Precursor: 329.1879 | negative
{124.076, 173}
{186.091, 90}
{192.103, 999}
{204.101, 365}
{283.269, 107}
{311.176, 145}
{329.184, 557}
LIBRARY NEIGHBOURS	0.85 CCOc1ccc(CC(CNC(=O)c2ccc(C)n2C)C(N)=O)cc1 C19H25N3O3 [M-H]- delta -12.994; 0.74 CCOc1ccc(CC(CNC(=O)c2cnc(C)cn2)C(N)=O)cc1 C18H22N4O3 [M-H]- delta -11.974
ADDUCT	[M-H]-
NEUTRAL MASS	330.1943
FORMULA	C19H26N2O3
NAME	3-[(cyclohex-3-en-1-yl)formamido]-2-[(4-ethoxyphenyl)methyl]propanamide
SMILES	CCOc1ccc(CC(CNC(=O)C2CC=CCC2)C(N)=O)cc1
INSTRUMENT	Bruker timsTOF Pro 2
COLLISION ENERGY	20 eV
CCS	191.1
